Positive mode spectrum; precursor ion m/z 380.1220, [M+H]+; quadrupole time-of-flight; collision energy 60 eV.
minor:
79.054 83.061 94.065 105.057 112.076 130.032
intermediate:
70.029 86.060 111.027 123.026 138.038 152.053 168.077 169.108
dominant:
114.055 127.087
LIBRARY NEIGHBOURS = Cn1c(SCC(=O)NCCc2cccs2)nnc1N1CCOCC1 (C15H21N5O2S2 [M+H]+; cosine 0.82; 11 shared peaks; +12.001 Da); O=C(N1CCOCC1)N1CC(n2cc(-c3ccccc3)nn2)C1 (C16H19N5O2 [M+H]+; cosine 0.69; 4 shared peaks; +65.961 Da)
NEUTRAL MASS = 379.1137
CANDIDATE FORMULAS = C15H21Cl2F2N5 (+1.4 ppm), C16H21N5O2S2 (+2.8 ppm), C10H17F4N5O6 (+8.5 ppm); 126 CHNOPSFCl formulas within 10 ppm
FORMULA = C16H21N5O2S2
FRAGMENTS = 152.053 C8H10NS+; 138.038 C7H8NS+; 123.026 C7H7S+; 111.027 C6H7S+; 70.029 C3H4NO+
SMILES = Cn1c(SCC(=O)N2CCc3sccc3C2)nnc1N1CCOCC1
